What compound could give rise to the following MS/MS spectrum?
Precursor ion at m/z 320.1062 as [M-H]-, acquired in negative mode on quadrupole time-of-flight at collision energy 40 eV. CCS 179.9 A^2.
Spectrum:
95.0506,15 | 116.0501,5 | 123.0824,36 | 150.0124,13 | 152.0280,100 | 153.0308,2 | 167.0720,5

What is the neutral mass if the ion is [M-H]-? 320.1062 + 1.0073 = 321.1135 Da.
Of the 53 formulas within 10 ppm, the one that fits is C17H20ClNO3 (+1.0 ppm, RDBE 8).
MS2 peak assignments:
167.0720 C9H11O3-, loss of C8H8ClN
152.0280 C8H7ClN-, loss of C9H12O3
150.0124 C8H5ClN-, loss of C9H14O3
123.0824 C8H11O-, loss of C9H8ClNO2
116.0501 C8H6N-, loss of C9H13ClO3
95.0506 C6H7O-, loss of C11H12ClNO2
Substructures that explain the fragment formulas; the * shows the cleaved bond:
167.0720 *C(=O)CC1CCC(C(=O)O)CC1
152.0280 *N1CCc2cc(Cl)ccc21
150.0124 *N1CCc2cc(Cl)ccc21
116.0501 *c1ccc2c(c1)CCN2*
Structure: O=C(O)C1CCC(CC(=O)N2CCc3cc(Cl)ccc32)CC1 (C17H20ClNO3).
